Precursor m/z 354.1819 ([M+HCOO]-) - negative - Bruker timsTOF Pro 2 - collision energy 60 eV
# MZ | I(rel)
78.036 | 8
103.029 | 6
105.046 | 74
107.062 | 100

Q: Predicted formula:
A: C19H23N3O
Q: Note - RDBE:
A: 10
Q: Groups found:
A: amide, benzene ring, pyrimidine
Q: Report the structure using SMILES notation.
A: Cc1cccc(C2(NC(=O)C(C)c3cncnc3)CCCC2)c1
